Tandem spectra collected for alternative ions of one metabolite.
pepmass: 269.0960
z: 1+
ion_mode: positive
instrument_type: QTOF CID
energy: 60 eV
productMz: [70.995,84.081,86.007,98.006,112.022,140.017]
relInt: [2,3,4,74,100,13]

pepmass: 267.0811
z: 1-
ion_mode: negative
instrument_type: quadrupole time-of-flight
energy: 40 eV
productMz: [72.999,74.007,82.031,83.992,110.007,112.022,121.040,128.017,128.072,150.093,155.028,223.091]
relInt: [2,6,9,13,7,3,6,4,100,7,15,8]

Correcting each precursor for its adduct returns 268.0887 from 269.0960 as [M+H]+, 268.0884 from 267.0811 as [M-H]-.
Q: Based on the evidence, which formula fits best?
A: C12H16N2O3S
Q: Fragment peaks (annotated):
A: from the [M+H]+ precursor, 140.017 C6H6NOS+, 112.022 C5H6NS+, 98.006 C4H4NS+, 86.007 C3H4NS+, 84.081 C5H10N+
Q: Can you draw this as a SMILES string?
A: O=C(O)C1CCCN(C(=O)CCc2nccs2)C1
Q: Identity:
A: 1-[3-(1,3-thiazol-2-yl)propanoyl]piperidine-3-carboxylic acid
